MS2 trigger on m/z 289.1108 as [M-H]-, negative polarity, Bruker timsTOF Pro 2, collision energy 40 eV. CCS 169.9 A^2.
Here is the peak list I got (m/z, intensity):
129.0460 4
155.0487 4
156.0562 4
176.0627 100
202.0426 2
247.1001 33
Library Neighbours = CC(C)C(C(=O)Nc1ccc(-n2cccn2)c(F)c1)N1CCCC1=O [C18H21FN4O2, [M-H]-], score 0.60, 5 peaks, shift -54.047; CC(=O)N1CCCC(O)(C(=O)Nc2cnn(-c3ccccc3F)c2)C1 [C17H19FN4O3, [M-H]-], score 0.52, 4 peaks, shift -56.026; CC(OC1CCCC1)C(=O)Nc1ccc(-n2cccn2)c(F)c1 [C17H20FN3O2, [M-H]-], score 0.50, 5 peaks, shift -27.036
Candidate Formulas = C14H15FN4O2 (+0.6 ppm), C14H18N4OS (-7.1 ppm), C15H24Cl2O (-8.1 ppm); 34 CHNOPSFCl formulas within 10 ppm
Formula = C14H15FN4O2
Precursor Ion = C14H14FN4O2-
Smiles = CC(=O)N(C)CC(=O)Nc1ccc(-n2cccn2)c(F)c1
